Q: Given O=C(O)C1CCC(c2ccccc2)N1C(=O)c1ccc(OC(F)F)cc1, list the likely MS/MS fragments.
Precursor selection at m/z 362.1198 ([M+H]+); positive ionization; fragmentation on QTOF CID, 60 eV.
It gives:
strong (>30%): 121.0289 [C7H5O2+]
medium (5-30%): 93.0338 [C6H5O+] 95.0295 [C6H4F+] 129.0702 [C10H9+] 171.0259 [C8H5F2O2+]
weak (<5%): 128.0624 [C10H8+]
